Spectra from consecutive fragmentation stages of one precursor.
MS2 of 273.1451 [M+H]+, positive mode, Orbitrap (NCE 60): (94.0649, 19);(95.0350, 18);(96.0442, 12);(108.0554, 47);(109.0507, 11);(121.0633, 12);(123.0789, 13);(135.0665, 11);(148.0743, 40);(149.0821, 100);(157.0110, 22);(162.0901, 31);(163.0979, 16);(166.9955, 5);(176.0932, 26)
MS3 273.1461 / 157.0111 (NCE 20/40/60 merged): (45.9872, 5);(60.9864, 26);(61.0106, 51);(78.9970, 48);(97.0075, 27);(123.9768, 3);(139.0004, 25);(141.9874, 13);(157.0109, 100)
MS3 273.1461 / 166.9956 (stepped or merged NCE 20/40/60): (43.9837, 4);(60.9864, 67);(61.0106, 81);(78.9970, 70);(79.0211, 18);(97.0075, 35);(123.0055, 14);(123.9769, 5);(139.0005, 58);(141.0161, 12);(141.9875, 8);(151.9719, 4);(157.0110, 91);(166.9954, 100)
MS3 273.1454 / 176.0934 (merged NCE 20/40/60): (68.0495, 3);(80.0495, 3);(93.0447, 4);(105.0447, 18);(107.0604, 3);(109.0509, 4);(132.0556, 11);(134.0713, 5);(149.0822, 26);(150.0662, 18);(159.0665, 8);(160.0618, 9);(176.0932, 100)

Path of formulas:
C13H17N6O+, minus C5H7NO gives C8H10N5+
Give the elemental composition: C13H16N6O. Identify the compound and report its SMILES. c12ncnn1c(N(C)Cc1cc(C)on1)c(C)c(C)n2.
